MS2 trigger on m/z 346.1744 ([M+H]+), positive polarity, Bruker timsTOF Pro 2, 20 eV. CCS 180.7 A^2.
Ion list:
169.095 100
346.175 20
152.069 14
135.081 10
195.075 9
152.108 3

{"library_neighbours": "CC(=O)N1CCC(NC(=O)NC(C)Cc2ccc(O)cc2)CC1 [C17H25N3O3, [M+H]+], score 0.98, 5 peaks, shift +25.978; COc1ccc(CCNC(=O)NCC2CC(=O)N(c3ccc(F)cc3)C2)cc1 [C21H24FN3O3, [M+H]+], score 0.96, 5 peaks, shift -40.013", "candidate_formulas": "C16H22F3N3O2 (+2.1 ppm), C21H25ClFN (+3.4 ppm), C13H29ClFN3O2S (+5.3 ppm); 48 CHNOPSFCl formulas within 10 ppm", "formula": "C16H22F3N3O2", "fragments": "195.075 C7H10F3N2O+, 169.095 C6H12F3N2+, 152.069 C6H9F3N+", "smiles": "CCOc1cccc(CNC(=O)NC2CCN(CC(F)(F)F)C2)c1"}
